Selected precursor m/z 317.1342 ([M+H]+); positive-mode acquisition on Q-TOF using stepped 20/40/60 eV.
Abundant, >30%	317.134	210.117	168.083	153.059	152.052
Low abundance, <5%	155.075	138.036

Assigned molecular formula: C14H21FN2O3S. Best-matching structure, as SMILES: CCCS(=O)(=O)N1CCN(c2ccc(F)cc2OC)CC1.
